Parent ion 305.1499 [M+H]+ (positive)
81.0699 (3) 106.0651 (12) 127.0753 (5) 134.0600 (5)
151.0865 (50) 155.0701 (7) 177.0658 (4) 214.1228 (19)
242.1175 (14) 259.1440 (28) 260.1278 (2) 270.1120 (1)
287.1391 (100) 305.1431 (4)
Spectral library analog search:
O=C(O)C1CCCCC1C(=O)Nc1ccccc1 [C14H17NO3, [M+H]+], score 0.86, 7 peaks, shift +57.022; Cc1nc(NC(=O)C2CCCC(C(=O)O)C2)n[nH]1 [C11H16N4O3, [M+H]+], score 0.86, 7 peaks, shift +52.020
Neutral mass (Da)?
304.1423
Which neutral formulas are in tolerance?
C16H20N2O4 (+1.0 ppm), C12H24F3O3P (+3.6 ppm), C14H25O5P (-4.4 ppm); 16 CHNOPSFCl formulas within 5 ppm
Proposed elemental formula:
C16H20N2O4
SMILES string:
NC(=O)Cc1ccc(NC(=O)C2CCCC(C(=O)O)C2)cc1
MS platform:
Orbitrap ID-X
CE:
20% (normalized)
